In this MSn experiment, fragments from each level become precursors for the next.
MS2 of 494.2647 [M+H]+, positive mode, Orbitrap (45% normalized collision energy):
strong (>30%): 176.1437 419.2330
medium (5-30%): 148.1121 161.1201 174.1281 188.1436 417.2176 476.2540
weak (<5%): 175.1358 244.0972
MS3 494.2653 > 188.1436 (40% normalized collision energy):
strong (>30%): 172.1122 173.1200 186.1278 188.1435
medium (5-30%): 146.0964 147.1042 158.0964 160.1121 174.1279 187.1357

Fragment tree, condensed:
C28H36N3O5+ -(C15H18N2O5)-> C13H18N+
Molecular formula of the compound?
C28H35N3O5
Top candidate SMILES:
CN1C(=O)C23CC4C1(CN2CCC3(C)O)CC1(C(=O)Nc2c1ccc1c2OC=CC(C)(C)O1)C4(C)C
What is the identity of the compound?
Paraherquamide
Usual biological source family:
Trichocomaceae
